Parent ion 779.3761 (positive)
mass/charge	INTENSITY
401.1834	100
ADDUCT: [2M+Na]+
FORMULA: C23H26N2O3
INSTRUMENT: Bruker timsTOF Pro 2
COLLISION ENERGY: 20/40/60 eV combined
CCS: 267.9
